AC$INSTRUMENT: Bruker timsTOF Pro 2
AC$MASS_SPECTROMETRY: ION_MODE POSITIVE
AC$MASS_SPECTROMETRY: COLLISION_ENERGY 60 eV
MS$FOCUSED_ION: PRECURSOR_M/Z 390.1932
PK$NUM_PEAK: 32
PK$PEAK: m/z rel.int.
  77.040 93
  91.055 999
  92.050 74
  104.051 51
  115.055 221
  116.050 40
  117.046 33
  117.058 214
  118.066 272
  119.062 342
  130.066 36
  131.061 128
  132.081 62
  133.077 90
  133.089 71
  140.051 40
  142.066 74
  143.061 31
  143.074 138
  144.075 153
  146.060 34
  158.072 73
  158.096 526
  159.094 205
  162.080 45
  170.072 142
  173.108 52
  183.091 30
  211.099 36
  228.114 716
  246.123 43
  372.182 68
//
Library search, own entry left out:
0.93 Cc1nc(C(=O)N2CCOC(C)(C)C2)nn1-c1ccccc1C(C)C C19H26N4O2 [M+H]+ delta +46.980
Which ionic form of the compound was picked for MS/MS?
[M+H]+
Possible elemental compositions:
C22H23N5O2 (+1.9 ppm), C14H33ClN3O5P (+3.3 ppm), C15H28N5O5P (+8.0 ppm); 77 CHNOPSFCl formulas within 10 ppm
Give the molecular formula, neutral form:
C22H23N5O2
For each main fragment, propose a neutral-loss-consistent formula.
228.114 C13H14N3O+; 119.062 C7H7N2+; 118.066 C8H8N+; 115.055 C9H7+; 91.055 C7H7+
List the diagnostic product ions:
91.055 = benzyl/tropylium, 77.040 = phenyl
Moieties:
amide; lactam; benzene ring
Candidate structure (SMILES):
Cc1nc(C(=O)Nc2ccc3c(c2)CCC(=O)N3)nn1-c1ccccc1C(C)C
